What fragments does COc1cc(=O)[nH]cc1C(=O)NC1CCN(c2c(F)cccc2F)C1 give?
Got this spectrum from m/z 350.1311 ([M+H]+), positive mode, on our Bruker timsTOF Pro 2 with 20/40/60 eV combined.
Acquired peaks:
strong (>30%): 152.035 [C7H6NO3+] 350.132 [C17H18F2N3O3+]
medium (5-30%): 92.997 [C5HO2+] 140.031 [C7H4F2N+] 182.079 [C10H10F2N+] 199.105 [C10H13F2N2+]
